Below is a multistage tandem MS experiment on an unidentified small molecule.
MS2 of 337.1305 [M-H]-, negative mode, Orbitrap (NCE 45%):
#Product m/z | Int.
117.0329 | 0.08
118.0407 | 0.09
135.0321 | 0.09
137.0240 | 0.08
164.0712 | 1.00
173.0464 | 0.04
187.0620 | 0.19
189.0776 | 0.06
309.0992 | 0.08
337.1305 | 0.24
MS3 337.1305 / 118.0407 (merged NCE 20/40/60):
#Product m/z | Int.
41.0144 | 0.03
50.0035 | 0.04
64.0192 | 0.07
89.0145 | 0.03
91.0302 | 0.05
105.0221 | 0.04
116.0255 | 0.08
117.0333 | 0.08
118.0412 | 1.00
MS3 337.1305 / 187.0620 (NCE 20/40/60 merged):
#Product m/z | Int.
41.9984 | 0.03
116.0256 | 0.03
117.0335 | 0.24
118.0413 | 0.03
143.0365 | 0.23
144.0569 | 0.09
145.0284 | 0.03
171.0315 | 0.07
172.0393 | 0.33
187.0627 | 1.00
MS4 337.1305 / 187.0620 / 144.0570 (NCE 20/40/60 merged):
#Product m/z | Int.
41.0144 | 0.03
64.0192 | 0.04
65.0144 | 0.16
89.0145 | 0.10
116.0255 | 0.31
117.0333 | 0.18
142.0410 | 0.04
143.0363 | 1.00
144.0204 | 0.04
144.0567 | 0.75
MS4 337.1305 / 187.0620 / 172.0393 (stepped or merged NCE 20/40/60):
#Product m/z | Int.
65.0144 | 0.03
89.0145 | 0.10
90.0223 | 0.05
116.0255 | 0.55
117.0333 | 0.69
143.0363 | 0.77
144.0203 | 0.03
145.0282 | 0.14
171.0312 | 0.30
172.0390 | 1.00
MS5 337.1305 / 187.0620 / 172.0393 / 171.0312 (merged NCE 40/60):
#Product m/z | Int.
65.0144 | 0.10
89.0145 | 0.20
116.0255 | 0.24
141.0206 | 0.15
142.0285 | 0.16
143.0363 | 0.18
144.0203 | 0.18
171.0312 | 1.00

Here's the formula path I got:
C18H17N4O3-, minus C12H13NO3 gives C6H4N3-
C18H17N4O3-, minus C9H10O2 gives C9H7N4O-, minus CHNO gives C8H6N3-
C18H17N4O3-, minus C9H10O2 gives C9H7N4O-, minus CH3 gives C8H4N4O-, minus H gives C8H3N4O-
FORMULA	C18H18N4O3
SMILES	CCN(Cc1ccc2c(c1)OCCO2)C(=O)c1cnc2nc[nH]c2c1
